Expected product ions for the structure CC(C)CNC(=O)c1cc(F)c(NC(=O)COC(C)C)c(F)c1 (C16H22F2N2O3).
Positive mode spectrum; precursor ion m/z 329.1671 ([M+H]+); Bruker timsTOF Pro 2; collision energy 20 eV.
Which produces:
(156.0259 2) "C7H4F2NO+"
(173.0525 7) "C7H7F2N2O+"
(229.1149 40) "C11H15F2N2O+"
(231.0579 17) "C9H9F2N2O3+"
(241.1145 3) "C12H15F2N2O+"
(256.0784 3) "C12H12F2NO3+"
(287.1205 100) "C13H17F2N2O3+"
(329.1675 78) "C16H23F2N2O3+"
